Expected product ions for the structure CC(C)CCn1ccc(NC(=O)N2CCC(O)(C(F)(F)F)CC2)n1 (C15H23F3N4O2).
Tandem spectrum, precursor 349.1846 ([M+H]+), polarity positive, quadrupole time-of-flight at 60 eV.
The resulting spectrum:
Peak m/z           Relative intensity assignment
180.1137           51
170.0797           266                C6H11F3NO+
152.0690           848                C6H9F3N+
150.0532           41                 C6H7F3N+
132.0624           999                C6H8F2N+
130.0469           20
123.0427           25                 C5H6F3+
115.0363           67                 C3H6F3O+
112.0561           161
110.0356           666
105.0512           33                 C5H7F2+
103.0357           367                C5H5F2+
95.0295            30
92.0503            40
85.0454            68
83.0294            115
82.0656            31                 C5H8N+
82.0403            79                 C3H4N3+
77.0200            99                 C3H3F2+
